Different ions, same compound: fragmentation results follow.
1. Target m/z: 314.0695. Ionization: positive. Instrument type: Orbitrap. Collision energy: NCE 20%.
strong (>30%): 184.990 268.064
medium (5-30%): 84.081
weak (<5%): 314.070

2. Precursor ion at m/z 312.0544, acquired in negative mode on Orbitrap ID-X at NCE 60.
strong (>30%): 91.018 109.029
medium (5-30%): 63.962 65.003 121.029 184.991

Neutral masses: 313.0622 from 314.0695 as [M+H]+, 313.0617 from 312.0544 as [M-H]-.
Which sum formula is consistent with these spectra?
C13H15NO6S
Fragment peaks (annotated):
from the [M-H]- precursor, 184.991 C7H5O4S-, 121.029 C7H5O2-, 109.029 C6H5O2-, 91.018 C6H3O-, 65.003 C4HO-
2D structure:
CC1CCC(C(=O)O)N1S(=O)(=O)c1ccc2c(c1)OCO2
